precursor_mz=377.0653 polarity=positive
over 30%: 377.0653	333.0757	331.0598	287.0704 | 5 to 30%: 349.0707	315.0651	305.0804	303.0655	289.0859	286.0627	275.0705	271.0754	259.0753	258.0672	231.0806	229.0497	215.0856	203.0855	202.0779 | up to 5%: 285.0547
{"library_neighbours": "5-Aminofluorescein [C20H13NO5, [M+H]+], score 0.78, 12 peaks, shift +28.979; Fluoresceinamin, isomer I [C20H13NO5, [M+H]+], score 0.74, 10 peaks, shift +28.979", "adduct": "[M+H]+", "candidate_formulas": "C21H12O7 (-0.7 ppm), C10H8F4N10S (-2.7 ppm), C20H15F3S2 (+3.4 ppm); 90 CHNOPSFCl formulas within 5 ppm", "formula": "C21H12O7", "precursor_ion": "C21H13O7+", "rdbe": "16", "name": "6-Carboxyfluorescein", "smiles": "c1(C(=O)O)ccc2c(c1)C1(OC2=O)c2ccc(O)cc2Oc2cc(O)ccc21", "instrument": "Orbitrap ID-X", "collision_energy": "NCE 60"}
